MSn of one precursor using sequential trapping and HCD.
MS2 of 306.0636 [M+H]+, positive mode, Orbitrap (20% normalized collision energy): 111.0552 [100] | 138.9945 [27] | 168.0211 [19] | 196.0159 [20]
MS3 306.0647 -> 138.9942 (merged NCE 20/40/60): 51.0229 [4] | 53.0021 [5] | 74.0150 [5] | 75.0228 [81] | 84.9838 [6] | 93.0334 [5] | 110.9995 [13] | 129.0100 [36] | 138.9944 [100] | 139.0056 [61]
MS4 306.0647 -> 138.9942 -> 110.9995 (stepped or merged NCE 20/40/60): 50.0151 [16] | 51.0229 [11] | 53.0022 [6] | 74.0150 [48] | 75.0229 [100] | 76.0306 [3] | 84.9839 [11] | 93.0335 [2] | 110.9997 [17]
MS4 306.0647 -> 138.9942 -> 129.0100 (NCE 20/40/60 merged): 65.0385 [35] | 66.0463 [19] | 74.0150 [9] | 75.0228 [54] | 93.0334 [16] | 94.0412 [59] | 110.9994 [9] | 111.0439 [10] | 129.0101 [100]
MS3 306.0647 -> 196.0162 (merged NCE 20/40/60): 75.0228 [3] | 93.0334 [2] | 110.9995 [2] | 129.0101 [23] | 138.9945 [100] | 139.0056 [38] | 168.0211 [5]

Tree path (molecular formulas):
C14H13ClN3O3+ -(C7H9N3O2)-> C7H4ClO+ -(CO)-> C6H4Cl+
C14H13ClN3O3+ -(C5H6N2O)-> C9H7ClNO2+
Question: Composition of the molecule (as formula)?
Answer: C14H12ClN3O3
Question: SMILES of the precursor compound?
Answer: O=C(CNC(=O)c1ccc(Cl)cc1)NN=Cc1ccoc1
